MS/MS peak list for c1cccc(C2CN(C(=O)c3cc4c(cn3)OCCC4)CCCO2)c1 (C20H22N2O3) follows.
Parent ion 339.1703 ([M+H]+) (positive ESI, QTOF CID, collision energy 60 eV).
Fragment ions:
134.0607 100 C8H8NO+
79.0553 14 C6H7+
77.0397 10 C6H5+
152.0713 3
106.0659 3 C7H8N+
Collision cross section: 174.8
